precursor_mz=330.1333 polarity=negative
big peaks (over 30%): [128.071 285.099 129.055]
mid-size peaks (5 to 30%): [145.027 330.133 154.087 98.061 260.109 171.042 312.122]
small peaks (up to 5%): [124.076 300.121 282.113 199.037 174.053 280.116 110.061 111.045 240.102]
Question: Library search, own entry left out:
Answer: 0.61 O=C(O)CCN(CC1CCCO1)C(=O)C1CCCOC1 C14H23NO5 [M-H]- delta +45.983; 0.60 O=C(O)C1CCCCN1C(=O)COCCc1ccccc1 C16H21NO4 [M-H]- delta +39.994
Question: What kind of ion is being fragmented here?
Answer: [M-H]-
Question: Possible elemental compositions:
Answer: C16H20F3NO3 (+3.2 ppm), C18H21NO5 (-4.2 ppm), C10H22FN3O8 (+4.5 ppm), C11H19ClFN9 (-9.1 ppm); 47 CHNOPSFCl formulas within 10 ppm
Question: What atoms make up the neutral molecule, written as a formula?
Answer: C16H20F3NO3
Question: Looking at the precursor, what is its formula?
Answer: C16H19F3NO3-
Question: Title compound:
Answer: N-{3-hydroxy-1-[3-(trifluoromethyl)phenyl]propyl}oxane-4-carboxamide
Question: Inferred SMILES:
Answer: O=C(NC(CCO)c1cccc(C(F)(F)F)c1)C1CCOCC1
Question: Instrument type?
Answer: Bruker timsTOF Pro 2
Question: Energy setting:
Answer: 40 eV
Question: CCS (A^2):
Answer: 176.0
